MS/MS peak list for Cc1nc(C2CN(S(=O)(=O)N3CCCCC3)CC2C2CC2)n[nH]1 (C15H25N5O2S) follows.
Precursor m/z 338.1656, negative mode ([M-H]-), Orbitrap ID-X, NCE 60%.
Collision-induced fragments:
HIGH, > 30 % at m/z 63.962 [O2S-], 64.970 [HO2S-], 95.049 [C4H5N3-], 148.088 [C8H10N3-], 162.104 [C9H12N3-].
MID, 5–30 % at m/z 91.981 [CH2NO2S-], 146.073 [C8H8N3-], 160.088 [C9H10N3-].
